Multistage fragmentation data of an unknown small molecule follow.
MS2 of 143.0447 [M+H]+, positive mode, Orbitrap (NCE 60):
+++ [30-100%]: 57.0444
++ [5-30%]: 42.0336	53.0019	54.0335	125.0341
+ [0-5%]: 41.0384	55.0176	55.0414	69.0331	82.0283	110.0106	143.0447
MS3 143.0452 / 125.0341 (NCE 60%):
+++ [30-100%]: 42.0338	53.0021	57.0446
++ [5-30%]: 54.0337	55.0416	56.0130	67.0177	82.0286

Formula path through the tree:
C5H7N2O3+, minus H2O gives C5H5N2O2+
Formula	C5H6N2O3
Smiles	Cn1[nH]cc(C(=O)O)c1=O
